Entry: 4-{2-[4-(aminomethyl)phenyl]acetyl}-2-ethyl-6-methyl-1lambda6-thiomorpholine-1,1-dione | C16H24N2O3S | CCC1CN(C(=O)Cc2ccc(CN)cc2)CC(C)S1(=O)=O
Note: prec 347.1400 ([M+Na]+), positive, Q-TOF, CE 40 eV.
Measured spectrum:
30-100%	176.1078 / 105.0334
5-30%	240.0661 / 120.0480 / 240.0720 / 77.0383 / 92.0157 / 152.0621 / 167.0845 / 233.0567
0-5%	193.0892 / 104.0240 / 240.0628 / 134.0589 / 242.0667 / 132.0825
